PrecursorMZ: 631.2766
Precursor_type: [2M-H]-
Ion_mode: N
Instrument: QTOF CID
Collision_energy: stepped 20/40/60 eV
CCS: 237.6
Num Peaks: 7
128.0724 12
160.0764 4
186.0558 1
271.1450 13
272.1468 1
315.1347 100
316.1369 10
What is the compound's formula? C17H20N2O4
What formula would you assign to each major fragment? 315.1347 C17H19N2O4-; 271.1450 C16H19N2O2-; 160.0764 C10H10NO-; 128.0724 C6H10NO2-
Annotated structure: O=C(O)C1CCCN(C(=O)CN2C(=O)CCc3ccccc32)C1
What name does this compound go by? 1-[2-(2-oxo-1,2,3,4-tetrahydroquinolin-1-yl)acetyl]piperidine-3-carboxylic acid
